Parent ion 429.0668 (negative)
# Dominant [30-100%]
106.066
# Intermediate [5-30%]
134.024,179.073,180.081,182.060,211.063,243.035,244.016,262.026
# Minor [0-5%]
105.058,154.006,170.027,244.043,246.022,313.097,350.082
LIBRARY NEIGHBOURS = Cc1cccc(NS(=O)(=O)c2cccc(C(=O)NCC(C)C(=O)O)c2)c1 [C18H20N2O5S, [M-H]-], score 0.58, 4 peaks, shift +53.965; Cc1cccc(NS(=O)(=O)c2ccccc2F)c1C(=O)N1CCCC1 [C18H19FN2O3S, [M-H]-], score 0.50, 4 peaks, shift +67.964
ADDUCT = [M-H]-
CANDIDATE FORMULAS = C22H12ClFN6O (-1.0 ppm), C27H14ClF3 (+1.1 ppm), C21H19ClN2O4S (-3.1 ppm); 167 CHNOPSFCl formulas within 5 ppm
FORMULA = C21H19ClN2O4S
FRAGMENTS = 244.043 C13H10NO2S-, 244.016 C13H7ClNO2-, 180.081 C13H10N-, 170.027 C7H8NO2S-, 154.006 C7H5ClNO-, 134.024 C7H4NO2-, 106.066 C7H8N-
GROUPS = amide; methoxy; aniline nitrogen; sulfonamide; benzene ring; aryl chloride
SMILES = COc1ccc(NC(=O)c2ccc(Cl)c(S(=O)(=O)Nc3cccc(C)c3)c2)cc1
INSTRUMENT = Orbitrap ID-X
COLLISION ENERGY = NCE 60%
